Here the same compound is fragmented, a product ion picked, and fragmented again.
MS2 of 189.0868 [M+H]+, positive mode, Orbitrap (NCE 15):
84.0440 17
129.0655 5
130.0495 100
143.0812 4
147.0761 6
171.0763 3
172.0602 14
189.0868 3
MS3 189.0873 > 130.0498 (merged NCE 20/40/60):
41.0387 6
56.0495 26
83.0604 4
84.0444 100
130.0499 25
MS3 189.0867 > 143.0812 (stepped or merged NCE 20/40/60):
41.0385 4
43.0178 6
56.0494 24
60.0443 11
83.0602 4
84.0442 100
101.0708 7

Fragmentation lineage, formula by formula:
C7H13N2O4+ -(C2H5NO)-> C5H8NO3+
C7H13N2O4+ -(CH2O2)-> C6H11N2O2+
- Give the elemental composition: C7H12N2O4
- Molecule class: Carboxylic acids and derivatives / Amino acids, peptides, and analogues
- Tentative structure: CC(=O)NC(CCC(N)=O)C(=O)O
- Compound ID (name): N-Acetyl-L-glutamine
